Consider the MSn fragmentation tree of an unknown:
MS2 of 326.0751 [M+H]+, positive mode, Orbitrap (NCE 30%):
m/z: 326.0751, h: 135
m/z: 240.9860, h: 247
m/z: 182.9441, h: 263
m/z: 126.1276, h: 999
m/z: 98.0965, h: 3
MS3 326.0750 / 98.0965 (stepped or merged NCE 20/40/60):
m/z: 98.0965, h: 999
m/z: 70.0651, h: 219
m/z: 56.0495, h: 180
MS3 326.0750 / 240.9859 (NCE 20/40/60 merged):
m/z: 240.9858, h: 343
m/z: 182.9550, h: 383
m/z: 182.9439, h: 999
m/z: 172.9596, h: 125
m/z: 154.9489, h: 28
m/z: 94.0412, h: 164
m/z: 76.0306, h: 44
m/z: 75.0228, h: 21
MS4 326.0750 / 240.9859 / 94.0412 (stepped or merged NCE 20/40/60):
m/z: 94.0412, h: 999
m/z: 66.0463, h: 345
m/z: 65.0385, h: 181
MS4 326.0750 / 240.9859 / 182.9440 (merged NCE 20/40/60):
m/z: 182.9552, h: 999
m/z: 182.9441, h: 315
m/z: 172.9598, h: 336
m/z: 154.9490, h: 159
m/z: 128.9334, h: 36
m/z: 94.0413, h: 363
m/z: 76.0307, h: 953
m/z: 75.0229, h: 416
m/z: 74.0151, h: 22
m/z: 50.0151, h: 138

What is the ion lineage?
C15H21BrNO2+, minus C9H9BrO2 gives C6H12N+
C15H21BrNO2+, minus C5H11N gives C10H10BrO2+, minus C4H4BrO gives C6H6O+
C15H21BrNO2+, minus C5H11N gives C10H10BrO2+, minus C3H6O gives C7H4BrO+
{"formula": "C15H20BrNO2", "smiles": "CC(CN1CCCCC1)OC(=O)c1ccccc1Br", "name": "1-(piperidin-1-yl)propan-2-yl 2-bromobenzoate"}
